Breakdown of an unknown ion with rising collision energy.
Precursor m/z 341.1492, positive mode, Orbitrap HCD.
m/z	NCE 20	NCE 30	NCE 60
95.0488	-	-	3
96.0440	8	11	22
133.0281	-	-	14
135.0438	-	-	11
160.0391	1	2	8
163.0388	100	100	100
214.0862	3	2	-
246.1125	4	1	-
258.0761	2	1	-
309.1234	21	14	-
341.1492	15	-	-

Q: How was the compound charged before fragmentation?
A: [M+H]+
Q: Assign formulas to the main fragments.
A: 309.1234 C18H17N2O3+, 163.0388 C9H7O3+, 135.0438 C8H7O2+, 133.0281 C8H5O2+, 96.0440 C5H6NO+
Q: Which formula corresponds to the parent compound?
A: C19H20N2O4
Q: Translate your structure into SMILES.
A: COC(=O)c1ccccc1C(=O)N1CCC(Oc2cccnc2)CC1
